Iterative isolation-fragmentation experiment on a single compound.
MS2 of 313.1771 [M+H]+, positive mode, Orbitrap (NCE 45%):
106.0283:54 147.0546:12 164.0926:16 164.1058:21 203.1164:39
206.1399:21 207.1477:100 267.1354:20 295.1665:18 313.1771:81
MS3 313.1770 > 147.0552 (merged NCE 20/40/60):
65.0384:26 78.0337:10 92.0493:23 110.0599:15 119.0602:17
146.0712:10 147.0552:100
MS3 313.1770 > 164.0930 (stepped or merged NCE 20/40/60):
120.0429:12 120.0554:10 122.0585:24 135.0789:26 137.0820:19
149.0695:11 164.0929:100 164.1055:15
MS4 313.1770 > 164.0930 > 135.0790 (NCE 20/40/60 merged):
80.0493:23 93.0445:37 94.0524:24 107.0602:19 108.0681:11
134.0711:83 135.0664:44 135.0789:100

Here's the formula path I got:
C16H21N6O+ -(C9H11NO)-> C7H10N5+ -(HN2)-> C7H9N3+
formula	C16H20N6O
smiles	CN(C)c1nc(N2CCCC2)ncc1NC(=O)c1cccnc1
